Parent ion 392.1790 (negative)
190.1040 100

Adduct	[M+HCOO]-
Neutral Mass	347.1809
Formula	C19H23F2N3O
Precursor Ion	C20H24F2N3O3-
Fragments	190.1040 C12H13FN-
Rdbe	9
Smiles	N#CC1CCN(C(=O)NCC2(c3c(F)cccc3F)CCCC2)CC1
Instrument	Bruker timsTOF Pro 2
Collision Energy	40 eV
Ccs	188.6
